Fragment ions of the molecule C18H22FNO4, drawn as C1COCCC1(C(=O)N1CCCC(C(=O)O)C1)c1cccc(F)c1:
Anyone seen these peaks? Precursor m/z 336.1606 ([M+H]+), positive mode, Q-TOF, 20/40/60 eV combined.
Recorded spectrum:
mz = [109.0452, 123.0611, 130.0869, 135.0605, 149.0766, 161.0767, 179.0871, 336.1607]
h = [450, 133, 125, 149, 421, 180, 1000, 269]
